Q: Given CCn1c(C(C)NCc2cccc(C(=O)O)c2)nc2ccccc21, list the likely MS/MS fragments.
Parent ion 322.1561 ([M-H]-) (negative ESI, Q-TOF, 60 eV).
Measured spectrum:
tall (above 30% of base peak) at m/z 117.046 [C7H5N2-] 130.054 [C8H6N2-] 143.062 [C9H7N2-].
medium (5-30%) at m/z 144.060 [C10H8O-] 145.077 [C9H9N2-].
